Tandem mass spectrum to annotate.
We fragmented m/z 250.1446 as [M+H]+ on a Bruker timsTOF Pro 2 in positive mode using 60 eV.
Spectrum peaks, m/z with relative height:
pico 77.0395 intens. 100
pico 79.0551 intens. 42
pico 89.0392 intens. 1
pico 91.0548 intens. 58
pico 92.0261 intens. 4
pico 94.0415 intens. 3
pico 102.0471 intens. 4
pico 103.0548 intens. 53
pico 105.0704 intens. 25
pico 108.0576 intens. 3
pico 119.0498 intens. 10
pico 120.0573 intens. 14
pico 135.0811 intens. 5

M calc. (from [M+H]+): 250.1446 - 1.0073 = 249.1373 Da
Formula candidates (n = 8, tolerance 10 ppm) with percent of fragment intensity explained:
C14H19NO3 +3.3 ppm, 56%
C12H16FN5 -6.6 ppm, 44%
C8H20N5O2P +7.5 ppm, 47%
C7H16FN7O2 +9.5 ppm, 37%
Taking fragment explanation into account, C14H19NO3 ranks highest (+3.3 ppm; RDBE 6).
Fragment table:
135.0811 C9H11O+, loss of C5H9NO2
120.0573 C8H8O+, loss of C6H12NO2
119.0498 C8H7O+, loss of C6H13NO2
105.0704 C8H9+, loss of C6H11NO3
103.0548 C8H7+, loss of C6H13NO3
92.0261 C6H4O+, loss of C8H16NO2
91.0548 C7H7+, loss of C7H13NO3; benzyl/tropylium
79.0551 C6H7+, loss of C8H13NO3
77.0395 C6H5+, loss of C8H15NO3; phenyl
Fragment-to-structure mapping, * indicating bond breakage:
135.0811 *CCc1ccc(OC)cc1
120.0573 *Cc1ccc(OC)cc1
119.0498 *Cc1ccc(OC)cc1
105.0704 *CCc1ccc(*)cc1
So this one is (2R)-1-[2-(4-methoxyphenyl)ethyl]pyrrolidine-2-carboxylic acid, C14H19NO3, with SMILES COc1ccc(CCN2CCCC2C(=O)O)cc1.
